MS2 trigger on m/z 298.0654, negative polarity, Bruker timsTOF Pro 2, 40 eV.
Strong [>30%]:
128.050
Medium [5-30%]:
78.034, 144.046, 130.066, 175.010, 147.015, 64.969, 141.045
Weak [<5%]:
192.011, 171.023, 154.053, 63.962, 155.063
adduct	[M-H]-
formula	C15H13N3O2S
smiles	c1ncccc1CNS(=O)(=O)c1cccc2cnccc12
name	N-[(pyridin-3-yl)methyl]isoquinoline-5-sulfonamide
